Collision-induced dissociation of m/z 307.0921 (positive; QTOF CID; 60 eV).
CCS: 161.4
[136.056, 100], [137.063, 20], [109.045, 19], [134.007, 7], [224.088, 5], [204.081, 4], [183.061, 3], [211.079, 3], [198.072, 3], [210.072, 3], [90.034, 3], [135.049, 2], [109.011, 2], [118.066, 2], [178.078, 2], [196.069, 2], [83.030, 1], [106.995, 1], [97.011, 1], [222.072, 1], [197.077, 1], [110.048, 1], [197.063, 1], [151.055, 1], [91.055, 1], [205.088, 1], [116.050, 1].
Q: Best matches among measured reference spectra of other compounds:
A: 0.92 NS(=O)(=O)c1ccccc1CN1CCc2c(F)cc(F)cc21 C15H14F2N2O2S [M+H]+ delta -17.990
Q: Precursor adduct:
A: [M+H]+
Q: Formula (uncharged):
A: C15H15FN2O2S
Q: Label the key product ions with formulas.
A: 224.088 C15H11FN+, 136.056 C8H7FN+, 109.045 C7H6F+
Q: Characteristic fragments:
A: 109.045 = fluorobenzyl
Q: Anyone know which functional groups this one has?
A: aniline nitrogen, sulfonamide, benzene ring, aryl fluoride
Q: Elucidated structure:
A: c12cccc(F)c1CCN2Cc1ccccc1S(N)(=O)=O
Q: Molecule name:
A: 2-[(4-fluoro-2,3-dihydro-1H-indol-1-yl)methyl]benzene-1-sulfonamide
